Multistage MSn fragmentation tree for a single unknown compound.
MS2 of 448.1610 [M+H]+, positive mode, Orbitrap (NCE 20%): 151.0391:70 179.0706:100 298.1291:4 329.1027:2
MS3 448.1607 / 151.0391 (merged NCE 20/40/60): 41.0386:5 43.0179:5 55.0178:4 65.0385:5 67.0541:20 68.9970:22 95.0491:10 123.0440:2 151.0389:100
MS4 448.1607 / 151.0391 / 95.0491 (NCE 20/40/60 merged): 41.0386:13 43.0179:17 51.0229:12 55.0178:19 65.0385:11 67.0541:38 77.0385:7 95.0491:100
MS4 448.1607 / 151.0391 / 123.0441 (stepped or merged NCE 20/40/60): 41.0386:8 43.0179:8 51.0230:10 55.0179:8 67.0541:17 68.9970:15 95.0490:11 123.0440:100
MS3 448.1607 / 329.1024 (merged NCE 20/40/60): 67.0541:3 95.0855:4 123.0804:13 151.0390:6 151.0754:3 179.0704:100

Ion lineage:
C22H26NO9+, minus C14H19NO6 gives C8H7O3+, minus C2O2 gives C6H7O+
C22H26NO9+, minus C14H19NO6 gives C8H7O3+, minus CO gives C7H7O2+
C22H26NO9+, minus C4H9NO3 gives C18H17O6+
What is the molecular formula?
C22H25NO9
Write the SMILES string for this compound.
Cc1cc(OC(=O)c2c(C)c(C)c(O)c(C)c2O)cc(O)c1C(=O)NC(C(=O)O)C(C)O
